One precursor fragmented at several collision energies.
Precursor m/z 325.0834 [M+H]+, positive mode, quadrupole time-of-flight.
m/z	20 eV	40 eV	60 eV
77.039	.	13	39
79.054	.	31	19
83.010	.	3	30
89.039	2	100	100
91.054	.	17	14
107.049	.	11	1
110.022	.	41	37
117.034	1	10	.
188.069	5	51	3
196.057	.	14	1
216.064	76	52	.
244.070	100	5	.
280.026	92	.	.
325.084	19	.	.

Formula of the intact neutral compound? C12H15F3N2O3S. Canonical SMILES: CCNS(=O)(=O)c1ccc(CC(=O)NCC(F)(F)F)cc1. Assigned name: 2-[4-(ethylsulfamoyl)phenyl]-N-(2,2,2-trifluoroethyl)acetamide.
